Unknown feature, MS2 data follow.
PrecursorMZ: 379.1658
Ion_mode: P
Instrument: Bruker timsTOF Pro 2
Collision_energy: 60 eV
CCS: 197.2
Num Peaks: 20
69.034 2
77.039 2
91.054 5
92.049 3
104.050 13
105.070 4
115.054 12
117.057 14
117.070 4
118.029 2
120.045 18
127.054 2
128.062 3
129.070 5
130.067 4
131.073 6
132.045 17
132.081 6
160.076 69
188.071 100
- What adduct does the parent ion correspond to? [M+H]+
- Which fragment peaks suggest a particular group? 91.054 = benzyl/tropylium
- Proposed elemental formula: C22H22N2O4
- Structural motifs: carboxylic acid; amide; lactam; benzene ring; pyrrolidine
- Deduced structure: O=C(O)C1CN(C(=O)c2ccc(N3CCCC3=O)cc2)CC1c1ccccc1
